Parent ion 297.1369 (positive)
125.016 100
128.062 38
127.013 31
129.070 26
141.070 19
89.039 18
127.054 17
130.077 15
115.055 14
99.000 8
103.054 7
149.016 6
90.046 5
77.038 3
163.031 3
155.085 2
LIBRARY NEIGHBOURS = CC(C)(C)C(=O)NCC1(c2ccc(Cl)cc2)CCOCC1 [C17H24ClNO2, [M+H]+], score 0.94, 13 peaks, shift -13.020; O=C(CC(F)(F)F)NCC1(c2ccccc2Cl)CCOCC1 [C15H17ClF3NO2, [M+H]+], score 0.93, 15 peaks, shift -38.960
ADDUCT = [M+H]+
CANDIDATE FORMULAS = C15H21ClN2O2 (+1.6 ppm), C11H19F3N4S (+4.6 ppm), C16H24OS2 (+9.3 ppm); 31 CHNOPSFCl formulas within 10 ppm
FORMULA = C15H21ClN2O2
PRECURSOR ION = C15H22ClN2O2+
DIAGNOSTIC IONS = 125.016 = chlorobenzyl, 77.038 = phenyl
GROUPS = urea; benzene ring; aryl chloride
SMILES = CCNC(=O)NCC1(c2cccc(Cl)c2)CCOCC1
INSTRUMENT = Bruker timsTOF Pro 2
COLLISION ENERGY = 60 eV
CCS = 168.2
